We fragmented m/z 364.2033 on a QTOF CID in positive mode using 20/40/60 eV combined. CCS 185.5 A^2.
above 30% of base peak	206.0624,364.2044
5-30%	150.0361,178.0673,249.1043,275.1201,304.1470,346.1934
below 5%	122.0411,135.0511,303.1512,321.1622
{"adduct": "[M+H]+", "formula": "C19H26FN3O3", "smiles": "CCC(O)CN1CCN(C(=O)c2cc(N3CCCC3=O)ccc2F)CC1"}
